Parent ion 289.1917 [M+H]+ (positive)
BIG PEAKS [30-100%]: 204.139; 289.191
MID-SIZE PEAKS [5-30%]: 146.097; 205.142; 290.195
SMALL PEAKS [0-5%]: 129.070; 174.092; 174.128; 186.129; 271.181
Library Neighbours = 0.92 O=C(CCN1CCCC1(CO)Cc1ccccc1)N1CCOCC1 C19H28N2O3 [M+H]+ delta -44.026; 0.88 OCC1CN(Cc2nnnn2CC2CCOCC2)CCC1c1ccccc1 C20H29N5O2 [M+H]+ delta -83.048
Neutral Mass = 288.1838
Formula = C17H24N2O2
Precursor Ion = C17H25N2O2+
Fragments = 271.181 C17H23N2O+; 204.139 C13H18NO+; 146.097 C10H12N+
Neutral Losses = H2O (water) to 271.181
Smiles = CC(C)C1(O)CN(C(C(=O)NC2CC2)c2ccccc2)C1
Name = N-cyclopropyl-2-[3-hydroxy-3-(propan-2-yl)azetidin-1-yl]-2-phenylacetamide
Instrument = Bruker timsTOF Pro 2
Collision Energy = 20 eV
Ccs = 171.6
